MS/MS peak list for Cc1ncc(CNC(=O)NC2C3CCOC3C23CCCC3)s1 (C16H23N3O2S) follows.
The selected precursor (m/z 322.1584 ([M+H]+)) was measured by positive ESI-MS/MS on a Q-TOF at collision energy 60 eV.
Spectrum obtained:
- abundant (over 30%): 112.0218 [C5H6NS+] / 113.0298 [C5H7NS+] / 155.0281 [C6H7N2OS+]
- less abundant (5 to 30%): 70.9952 / 77.0387 [C6H5+] / 79.0543 [C6H7+] / 81.0696 [C6H9+] / 88.0218 / 91.0543 [C7H7+] / 100.0218 [C4H6NS+] / 105.0698 [C8H9+] / 157.0248
- low abundance (up to 5%): 67.0542 [C5H7+] / 83.0495 [C5H7O+] / 86.0057 [C3H4NS+]
